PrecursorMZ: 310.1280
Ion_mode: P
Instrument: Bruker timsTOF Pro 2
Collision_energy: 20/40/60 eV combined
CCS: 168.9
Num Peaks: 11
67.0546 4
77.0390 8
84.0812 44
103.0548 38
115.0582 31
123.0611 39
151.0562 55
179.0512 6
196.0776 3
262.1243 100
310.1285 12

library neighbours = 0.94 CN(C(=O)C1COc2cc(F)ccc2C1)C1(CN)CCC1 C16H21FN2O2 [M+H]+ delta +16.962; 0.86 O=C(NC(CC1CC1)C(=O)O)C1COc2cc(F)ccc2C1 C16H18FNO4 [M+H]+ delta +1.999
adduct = [M+H]+
formula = C16H20FNO2S
precursor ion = C16H21FNO2S+
neutral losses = CH4S (methanethiol) to 262.1243
groups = amide; thioether; benzene ring; aryl fluoride
smiles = CSC1(CNC(=O)C2COc3cc(F)ccc3C2)CCC1
